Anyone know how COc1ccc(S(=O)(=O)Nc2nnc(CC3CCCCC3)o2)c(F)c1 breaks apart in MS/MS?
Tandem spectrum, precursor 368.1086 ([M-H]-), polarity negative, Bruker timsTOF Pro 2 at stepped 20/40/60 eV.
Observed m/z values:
[95.0293,4%];
[105.0339,15%];
[110.0167,6%];
[119.0243,3%];
[125.0407,47%];
[147.0197,35%];
[150.0232,30%];
[162.0433,12%];
[189.0029,20%];
[213.9856,61%];
[226.0060,100%];
[229.0091,83%];
[321.0916,3%];
[348.1025,12%];
[368.1083,52%]
